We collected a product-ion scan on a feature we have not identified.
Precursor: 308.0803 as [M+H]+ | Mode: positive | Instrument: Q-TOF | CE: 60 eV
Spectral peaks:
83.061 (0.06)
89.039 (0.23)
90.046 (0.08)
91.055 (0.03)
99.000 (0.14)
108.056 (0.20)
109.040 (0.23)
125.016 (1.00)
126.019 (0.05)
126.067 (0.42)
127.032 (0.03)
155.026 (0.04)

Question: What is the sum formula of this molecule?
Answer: C14H14ClN3O3
Question: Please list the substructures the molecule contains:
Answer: amide, methoxy, benzene ring, pyrimidine, aryl chloride
Question: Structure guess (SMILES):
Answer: COc1cccc(Cl)c1CC(=O)Nc1cc(C)[nH]c(=O)n1
Question: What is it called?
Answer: 2-(2-chloro-6-methoxyphenyl)-N-(6-methyl-2-oxo-1,2-dihydropyrimidin-4-yl)acetamide
